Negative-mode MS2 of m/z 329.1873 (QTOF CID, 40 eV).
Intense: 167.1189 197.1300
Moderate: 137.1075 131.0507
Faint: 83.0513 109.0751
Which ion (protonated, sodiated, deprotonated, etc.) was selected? [M-H]-
Which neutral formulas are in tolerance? C19H26N2O3 (+0.7 ppm), C12H23FN8O2 (+5.4 ppm), C16H30N2O3S (-9.5 ppm); 25 CHNOPSFCl formulas within 10 ppm
Give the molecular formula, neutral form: C19H26N2O3
Major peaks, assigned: 197.1300 C10H17N2O2-; 167.1189 C9H15N2O-; 137.1075 C8H13N2-; 131.0507 C9H7O-
What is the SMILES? CC1(C(=O)NC2CCN(C(=O)CCc3ccccc3)CC2)COC1
